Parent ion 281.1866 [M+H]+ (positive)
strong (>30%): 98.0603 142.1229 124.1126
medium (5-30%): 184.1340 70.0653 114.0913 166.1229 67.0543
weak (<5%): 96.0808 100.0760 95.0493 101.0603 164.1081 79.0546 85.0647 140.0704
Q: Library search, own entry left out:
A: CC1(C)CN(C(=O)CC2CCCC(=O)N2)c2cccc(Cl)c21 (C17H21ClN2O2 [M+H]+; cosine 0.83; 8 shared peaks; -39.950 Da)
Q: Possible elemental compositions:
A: C15H24N2O3 (+2.3 ppm), C13H21FN6 (-6.6 ppm), C15H27ClF2 (+8.5 ppm), C12H28N2O3S (-9.8 ppm); 13 CHNOPSFCl formulas within 10 ppm
Q: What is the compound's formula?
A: C15H24N2O3
Q: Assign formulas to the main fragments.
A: 184.1340 C10H18NO2+, 166.1229 C10H16NO+, 142.1229 C8H16NO+, 124.1126 C8H14N+, 114.0913 C6H12NO+, 98.0603 C5H8NO+, 70.0653 C4H8N+, 67.0543 C5H7+
Q: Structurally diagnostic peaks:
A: 100.0760 = methylene-morpholinium
Q: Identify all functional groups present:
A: amide; lactam; morpholine
Q: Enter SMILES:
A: CC1CN(C(=O)CC2CCCC(=O)N2)CC2(CCC2)O1
Q: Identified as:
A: 6-(2-{6-methyl-5-oxa-8-azaspiro[3.5]nonan-8-yl}-2-oxoethyl)piperidin-2-one
Q: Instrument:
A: Bruker timsTOF Pro 2
Q: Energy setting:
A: 40 eV
Q: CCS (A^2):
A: 172.6
